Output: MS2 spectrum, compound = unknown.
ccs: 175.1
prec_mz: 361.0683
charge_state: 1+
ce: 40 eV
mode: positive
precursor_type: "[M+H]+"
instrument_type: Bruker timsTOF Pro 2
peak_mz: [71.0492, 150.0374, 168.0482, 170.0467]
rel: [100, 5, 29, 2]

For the [M+H]+ case the neutral comes to 361.0683 - 1.0073 = 360.0610 Da.
Formula: C17H16N2O3S2, +2.2 ppm, RDBE 11 (one of 150 candidates at 10 ppm).
My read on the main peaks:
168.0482 C8H10NOS+, loss of C9H7NO2S
150.0374 C8H8NS+, loss of C9H9NO3S
71.0492 C4H7O+, loss of C13H10N2O2S2
Assign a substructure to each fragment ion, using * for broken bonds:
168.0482 *Cc1csc(C2CCCO2)n1
71.0492 *C1CCCO1
The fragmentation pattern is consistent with c1csc(Oc2ccc(OCc3csc(C4CCCO4)n3)cc2)n1, formula C17H16N2O3S2.
